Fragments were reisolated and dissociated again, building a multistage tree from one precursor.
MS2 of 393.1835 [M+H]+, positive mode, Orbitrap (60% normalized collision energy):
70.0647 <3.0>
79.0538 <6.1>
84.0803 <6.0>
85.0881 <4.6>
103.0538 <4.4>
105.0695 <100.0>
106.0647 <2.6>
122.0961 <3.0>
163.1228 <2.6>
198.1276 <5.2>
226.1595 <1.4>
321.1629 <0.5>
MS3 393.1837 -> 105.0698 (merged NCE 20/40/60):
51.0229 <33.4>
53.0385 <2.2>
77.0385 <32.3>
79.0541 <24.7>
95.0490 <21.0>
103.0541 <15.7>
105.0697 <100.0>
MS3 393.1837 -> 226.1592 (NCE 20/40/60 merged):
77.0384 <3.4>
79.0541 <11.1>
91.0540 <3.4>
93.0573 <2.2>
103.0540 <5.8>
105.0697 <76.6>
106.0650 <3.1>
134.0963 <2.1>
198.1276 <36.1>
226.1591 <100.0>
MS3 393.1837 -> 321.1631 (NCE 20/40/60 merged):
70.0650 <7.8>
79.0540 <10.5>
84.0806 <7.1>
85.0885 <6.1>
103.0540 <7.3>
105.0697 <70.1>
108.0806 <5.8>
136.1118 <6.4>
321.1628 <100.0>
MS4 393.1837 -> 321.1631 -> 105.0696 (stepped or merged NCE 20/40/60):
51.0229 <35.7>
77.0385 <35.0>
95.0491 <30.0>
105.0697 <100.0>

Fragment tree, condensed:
C20H29N2O4S+ -(C12H20N2O4S)-> C8H9+
C20H29N2O4S+ -(C3H4O2)-> C17H25N2O2S+ -(C9H16N2O2S)-> C8H9+
formula	C20H28N2O4S
smiles	CC1OC2(CC3CCC(C2)N3S(=O)(=O)CCc2ccccc2)CN(C)C1=O
